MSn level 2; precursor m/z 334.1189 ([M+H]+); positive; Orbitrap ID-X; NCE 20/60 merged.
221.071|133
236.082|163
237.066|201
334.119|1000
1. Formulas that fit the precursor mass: C19H15N3O3 (+0.8 ppm), C11H25ClFN3OS2 (+1.4 ppm), C17H20NO4P (-4.1 ppm), C18H20ClNO3 (-4.6 ppm); 36 CHNOPSFCl formulas within 5 ppm
2. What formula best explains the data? C19H15N3O3
3. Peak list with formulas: 236.082 C14H10N3O+
4. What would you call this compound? 5-[5-(OXOLAN-3-YL)-1,2,4-OXADIAZOL-3-YL]-2-PHENYL-1,3-BENZOXAZOLE
5. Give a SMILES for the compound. C1COCC1c1nc(-c2ccc3oc(-c4ccccc4)nc3c2)no1
